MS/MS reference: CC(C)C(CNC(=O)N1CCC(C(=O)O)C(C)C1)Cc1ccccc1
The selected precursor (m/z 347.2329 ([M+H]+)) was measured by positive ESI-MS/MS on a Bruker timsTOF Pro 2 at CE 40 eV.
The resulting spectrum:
Medium, 5–30 %: m/z 91.0543 [C7H7+]; 124.0760 [C7H10NO+]; 108.0811 [C7H10N+]; 105.0700 [C8H9+]; 81.0697 [C6H9+]
Tall, > 30 %: m/z 126.0917 [C7H12NO+]; 98.0965 [C6H12N+]; 144.1025 [C7H14NO2+]
Ion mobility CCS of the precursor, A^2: 184.2
